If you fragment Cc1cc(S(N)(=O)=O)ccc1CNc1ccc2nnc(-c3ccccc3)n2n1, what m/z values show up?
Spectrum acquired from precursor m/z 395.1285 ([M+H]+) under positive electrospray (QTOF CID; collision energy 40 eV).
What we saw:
ms2 = [(103.054, 6.9), (120.081, 16.7), (121.065, 6.9), (184.043, 9.6), (197.082, 22.0), (199.054, 7.1), (211.086, 31.7), (285.113, 13.3), (299.116, 20.0), (314.140, 17.2), (315.147, 11.3), (395.129, 100.0)]
CCS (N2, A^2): 189.8
